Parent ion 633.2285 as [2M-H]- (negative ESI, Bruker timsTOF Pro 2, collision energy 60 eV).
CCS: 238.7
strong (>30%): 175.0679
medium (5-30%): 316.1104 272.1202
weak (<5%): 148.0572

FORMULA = C16H16FN3O3
SMILES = Cc1cn(-c2ccc(F)cc2)nc1C(=O)NC(C(=O)O)C1CC1
NAME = 2-cyclopropyl-2-{[1-(4-fluorophenyl)-4-methyl-1H-pyrazol-3-yl]formamido}acetic acid
